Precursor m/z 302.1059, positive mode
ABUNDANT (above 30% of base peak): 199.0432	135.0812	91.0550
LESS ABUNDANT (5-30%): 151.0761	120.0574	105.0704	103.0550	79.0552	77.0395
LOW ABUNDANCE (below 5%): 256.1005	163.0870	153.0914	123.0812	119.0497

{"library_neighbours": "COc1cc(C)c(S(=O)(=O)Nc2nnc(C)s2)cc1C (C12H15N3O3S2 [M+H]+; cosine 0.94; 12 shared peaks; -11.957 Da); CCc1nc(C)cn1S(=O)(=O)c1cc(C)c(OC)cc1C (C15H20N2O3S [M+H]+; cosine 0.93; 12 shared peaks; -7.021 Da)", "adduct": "[M+H]+", "neutral_mass": "301.0984", "formula": "C13H19NO5S", "fragments": "256.1005 C12H18NO3S+, 199.0432 C9H11O3S+, 135.0812 C9H11O+, 120.0574 C8H8O+, 105.0704 C8H9+, 103.0550 C8H7+, 91.0550 C7H7+, 77.0395 C6H5+", "smiles": "OC(=O)C(C)N(C)S(=O)(=O)c1cc(C)c(OC)cc1C", "instrument": "Bruker timsTOF Pro 2", "collision_energy": "stepped 20/40/60 eV", "ccs": "164.3"}
